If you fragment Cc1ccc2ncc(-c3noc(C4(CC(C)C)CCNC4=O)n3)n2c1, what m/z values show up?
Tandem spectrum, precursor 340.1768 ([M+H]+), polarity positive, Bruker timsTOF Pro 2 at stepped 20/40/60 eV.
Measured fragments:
92.050 6 C6H6N+
132.069 5 C8H8N2+
158.072 50
173.083 11 C9H9N4+
174.067 19 C9H8N3O+
226.085 6
240.101 3
282.099 6 C14H12N5O2+
283.106 3 C14H13N5O2+
340.178 100 C18H22N5O2+
